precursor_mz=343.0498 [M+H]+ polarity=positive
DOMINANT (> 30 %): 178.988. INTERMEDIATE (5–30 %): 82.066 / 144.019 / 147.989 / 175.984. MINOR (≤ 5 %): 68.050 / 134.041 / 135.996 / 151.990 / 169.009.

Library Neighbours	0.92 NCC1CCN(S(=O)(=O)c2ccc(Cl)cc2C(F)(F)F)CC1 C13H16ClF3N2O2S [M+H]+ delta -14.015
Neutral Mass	342.0417
Candidate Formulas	C12H14ClF3N2O2S (+2.5 ppm), C13H12F5O3P (-5.6 ppm), C13H13ClFN4O2P (-6.9 ppm), C12H20ClO5PS (-9.5 ppm); 129 CHNOPSFCl formulas within 10 ppm
Formula	C12H14ClF3N2O2S
Fragments	178.988 C7H3ClF3+; 144.019 C7H3F3+; 82.066 C5H8N+
Smiles	NCC1CCN(S(=O)(=O)c2ccc(Cl)cc2C(F)(F)F)C1
Name	1-{1-[4-chloro-2-(trifluoromethyl)benzenesulfonyl]pyrrolidin-3-yl}methanamine
Instrument	Bruker timsTOF Pro 2
Collision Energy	60 eV
Ccs	170.1
